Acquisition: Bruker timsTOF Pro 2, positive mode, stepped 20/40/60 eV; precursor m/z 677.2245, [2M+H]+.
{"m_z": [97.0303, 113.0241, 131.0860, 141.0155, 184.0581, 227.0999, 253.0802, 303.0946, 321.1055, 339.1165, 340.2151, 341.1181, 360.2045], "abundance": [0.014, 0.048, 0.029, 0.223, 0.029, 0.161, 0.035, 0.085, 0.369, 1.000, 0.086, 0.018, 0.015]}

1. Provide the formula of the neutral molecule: C16H16F2N2O4
2. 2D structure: O=C(c1c(F)cccc1F)N1CCN(C(=O)C2(C(=O)O)CC2)CC1
3. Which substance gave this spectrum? 1-[4-(2,6-difluorobenzoyl)piperazine-1-carbonyl]cyclopropane-1-carboxylic acid
